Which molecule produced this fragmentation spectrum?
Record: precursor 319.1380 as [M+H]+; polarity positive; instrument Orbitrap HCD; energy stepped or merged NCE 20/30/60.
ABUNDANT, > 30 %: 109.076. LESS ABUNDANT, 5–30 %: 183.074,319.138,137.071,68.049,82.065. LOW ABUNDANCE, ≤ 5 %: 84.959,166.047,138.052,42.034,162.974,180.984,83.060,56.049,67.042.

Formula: C13H17F3N4O2
Rdbe: 6
Smiles: CC(C(=O)N1CC(C(N)=O)C(C(F)(F)F)C1)c1cnn(C)c1
